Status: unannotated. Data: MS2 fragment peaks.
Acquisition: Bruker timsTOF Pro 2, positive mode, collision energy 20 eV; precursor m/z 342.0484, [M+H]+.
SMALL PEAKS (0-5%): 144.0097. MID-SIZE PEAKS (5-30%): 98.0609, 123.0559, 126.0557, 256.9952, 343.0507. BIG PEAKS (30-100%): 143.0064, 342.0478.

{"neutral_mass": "341.0401", "formula": "C14H13ClFN3O2S", "smiles": "O=C1CCCN1Cc1nnc(SCc2cc(Cl)ccc2F)o1"}
